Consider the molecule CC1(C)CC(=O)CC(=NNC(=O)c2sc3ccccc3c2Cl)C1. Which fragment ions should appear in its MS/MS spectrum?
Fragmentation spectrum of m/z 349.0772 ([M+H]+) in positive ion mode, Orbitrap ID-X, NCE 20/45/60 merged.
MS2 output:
strong (>30%): 194.967 349.077
medium (5-30%): 68.013 69.070 71.085 83.049 124.076 138.092 166.971 211.994
weak (<5%): 41.039 43.054 55.054 96.081 110.097 111.080
